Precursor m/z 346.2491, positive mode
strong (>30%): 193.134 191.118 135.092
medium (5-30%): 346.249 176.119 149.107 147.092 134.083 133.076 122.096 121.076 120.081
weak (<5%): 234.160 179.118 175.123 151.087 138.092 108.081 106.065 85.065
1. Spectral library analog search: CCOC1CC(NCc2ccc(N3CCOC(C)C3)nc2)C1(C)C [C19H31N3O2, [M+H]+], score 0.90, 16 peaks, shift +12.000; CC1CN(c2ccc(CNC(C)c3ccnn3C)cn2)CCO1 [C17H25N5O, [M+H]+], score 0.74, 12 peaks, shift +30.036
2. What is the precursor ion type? [M+H]+
3. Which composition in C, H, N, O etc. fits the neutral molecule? C20H31N3O2
4. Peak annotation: 193.134 C11H17N2O+, 191.118 C11H15N2O+, 149.107 C9H13N2+, 135.092 C8H11N2+, 134.083 C8H10N2+, 133.076 C8H9N2+, 122.096 C8H12N+, 120.081 C8H10N+
5. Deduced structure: CCOC1CC(NCc2ccc(N3CCOC(C)C3)nc2)C12CCC2
6. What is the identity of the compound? 3-ethoxy-N-{[6-(2-methylmorpholin-4-yl)pyridin-3-yl]methyl}spiro[3.3]heptan-1-amine
7. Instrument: Bruker timsTOF Pro 2
8. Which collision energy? 40 eV
9. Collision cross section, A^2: 197.3
